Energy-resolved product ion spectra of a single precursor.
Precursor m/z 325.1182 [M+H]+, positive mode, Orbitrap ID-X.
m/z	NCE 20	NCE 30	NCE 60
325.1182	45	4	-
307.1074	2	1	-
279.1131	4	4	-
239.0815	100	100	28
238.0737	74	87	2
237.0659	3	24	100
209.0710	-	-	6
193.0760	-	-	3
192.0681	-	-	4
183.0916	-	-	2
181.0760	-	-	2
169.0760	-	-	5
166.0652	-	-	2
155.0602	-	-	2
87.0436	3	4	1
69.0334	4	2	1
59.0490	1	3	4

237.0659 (C14H9N2O2+) becomes the base peak at high energy, while 239.0815 (C14H11N2O2+) holds that role at low energy.
Question: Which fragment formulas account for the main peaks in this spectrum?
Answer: 239.0815 C14H11N2O2+, 238.0737 C14H10N2O2+, 237.0659 C14H9N2O2+
Question: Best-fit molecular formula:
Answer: C18H16N2O4
Question: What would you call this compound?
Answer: 2-{[5-(5-cyanopyridin-3-yl)-2,3-dihydro-1-benzofuran-6-yl]oxy}-2-methylpropanoic acid
Question: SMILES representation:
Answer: CC(C)(Oc1cc2c(cc1-c1cncc(C#N)c1)CCO2)C(=O)O
